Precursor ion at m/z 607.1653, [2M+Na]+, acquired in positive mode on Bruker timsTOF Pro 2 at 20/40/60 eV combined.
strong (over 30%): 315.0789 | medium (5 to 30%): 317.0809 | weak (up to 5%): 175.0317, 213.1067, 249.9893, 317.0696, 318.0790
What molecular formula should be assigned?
C14H16N2O3S
